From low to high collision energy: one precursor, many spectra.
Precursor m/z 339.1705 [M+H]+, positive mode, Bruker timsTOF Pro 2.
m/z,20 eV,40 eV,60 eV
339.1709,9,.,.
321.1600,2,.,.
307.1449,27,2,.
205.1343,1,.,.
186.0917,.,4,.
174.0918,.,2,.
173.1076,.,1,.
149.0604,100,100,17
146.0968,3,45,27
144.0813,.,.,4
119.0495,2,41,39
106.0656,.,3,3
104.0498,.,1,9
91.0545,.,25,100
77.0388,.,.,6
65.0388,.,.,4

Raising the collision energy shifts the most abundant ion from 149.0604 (C9H9O2+) to 91.0545 (C7H7+).
Q: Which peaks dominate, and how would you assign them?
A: 307.1449 C19H19N2O2+; 149.0604 C9H9O2+; 146.0968 C10H12N+; 119.0495 C8H7O+; 91.0545 C7H7+
Q: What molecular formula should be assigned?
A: C20H22N2O3
Q: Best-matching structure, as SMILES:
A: COCc1ccccc1C(=O)NC1CCCN(c2ccccc2)C1=O
